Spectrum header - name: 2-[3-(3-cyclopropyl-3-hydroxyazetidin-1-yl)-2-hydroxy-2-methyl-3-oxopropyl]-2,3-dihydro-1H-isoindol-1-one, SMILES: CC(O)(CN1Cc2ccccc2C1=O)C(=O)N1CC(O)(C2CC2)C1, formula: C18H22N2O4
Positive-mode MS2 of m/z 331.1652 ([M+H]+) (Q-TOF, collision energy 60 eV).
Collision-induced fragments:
91.055, 0.479; 103.055, 0.244; 116.050, 0.223; 118.042, 0.326; 118.066, 0.477; 119.049, 0.386; 130.066, 0.291; 132.045, 0.369; 134.061, 0.807; 146.061, 1.000; 172.076, 0.601; 190.087, 0.366
CCS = 178.3
